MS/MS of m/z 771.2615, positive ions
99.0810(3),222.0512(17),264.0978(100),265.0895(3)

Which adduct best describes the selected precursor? [2M+H]+
Determine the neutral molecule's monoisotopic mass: 385.1274
Which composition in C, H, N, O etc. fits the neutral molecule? C19H19N3O6
What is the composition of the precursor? C38H39N6O12+
Predicted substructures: ester; benzene ring; pyrimidine
Suggested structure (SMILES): CC1=C(C(=O)OC(C)C)C(c2ccc3c(c2)OCO3)c2c([nH]c(=O)[nH]c2=O)N1
MS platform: Bruker timsTOF Pro 2
Energy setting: 40 eV
CCS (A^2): 272.3
